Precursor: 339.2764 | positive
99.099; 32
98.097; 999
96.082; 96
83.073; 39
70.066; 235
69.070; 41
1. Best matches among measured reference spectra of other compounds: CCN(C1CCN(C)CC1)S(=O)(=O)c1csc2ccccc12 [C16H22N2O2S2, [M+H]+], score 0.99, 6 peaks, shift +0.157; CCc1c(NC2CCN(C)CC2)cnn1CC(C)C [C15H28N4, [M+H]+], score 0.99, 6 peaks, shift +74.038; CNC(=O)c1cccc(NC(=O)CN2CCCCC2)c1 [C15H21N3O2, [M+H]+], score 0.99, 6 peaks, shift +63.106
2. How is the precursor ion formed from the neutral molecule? [M+H]+
3. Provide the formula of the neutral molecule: C18H34N4O2
4. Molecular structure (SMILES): CC1CN(C(=O)NC2CCN(C3CCN(C)CC3)CC2)CCCO1
5. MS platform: Bruker timsTOF Pro 2
6. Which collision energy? 60 eV
